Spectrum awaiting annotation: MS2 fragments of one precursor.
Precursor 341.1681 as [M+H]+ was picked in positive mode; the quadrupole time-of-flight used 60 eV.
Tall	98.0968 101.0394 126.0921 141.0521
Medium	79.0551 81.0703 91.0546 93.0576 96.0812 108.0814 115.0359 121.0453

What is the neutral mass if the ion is [M+H]+? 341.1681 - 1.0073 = 340.1608 Da.
Of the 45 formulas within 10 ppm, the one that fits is C17H22F2N2O3 (+2.9 ppm, RDBE 7).
Interpretation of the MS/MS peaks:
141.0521 C8H7F2+, loss of C9H16N2O3
126.0921 C7H12NO+, loss of C10H11F2NO2
121.0453 C8H6F+, loss of C9H17FN2O3
98.0968 C6H12N+, loss of C11H11F2NO3
93.0576 C6H7N+, loss of C11H16F2NO3
91.0546 C7H7+, loss of C10H16F2N2O3; benzyl/tropylium
81.0703 C6H9+, loss of C11H14F2N2O3
With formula C17H22F2N2O3, the structure that explains the spectrum is COC(=O)C1CCN(C(=O)NC(C)c2cccc(F)c2F)CC1C.
